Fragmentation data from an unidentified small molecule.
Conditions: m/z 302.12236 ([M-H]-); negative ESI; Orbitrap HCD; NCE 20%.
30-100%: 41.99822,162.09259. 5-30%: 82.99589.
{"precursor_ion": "C17H20NO2S-", "formula": "C17H21NO2S", "rdbe": "8", "smiles": "c1(C(CC)C(=O)NCCC(O)c2cccs2)ccccc1"}
